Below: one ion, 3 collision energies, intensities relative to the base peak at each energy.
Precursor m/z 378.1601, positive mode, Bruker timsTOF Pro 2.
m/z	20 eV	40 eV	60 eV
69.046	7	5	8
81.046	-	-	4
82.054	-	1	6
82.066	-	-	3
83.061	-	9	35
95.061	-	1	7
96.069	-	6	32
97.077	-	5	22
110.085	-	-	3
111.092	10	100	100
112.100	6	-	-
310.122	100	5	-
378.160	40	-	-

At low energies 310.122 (C14H20N3O3S+) dominates the spectrum; 111.092 (C6H11N2+) does so at high energies.
Adduct	[M+H]+
Formula	C17H23N5O3S
Smiles	CCN1CCN(S(=O)(=O)c2ccc(C(=O)NC)cc2)CC1c1ncc[nH]1
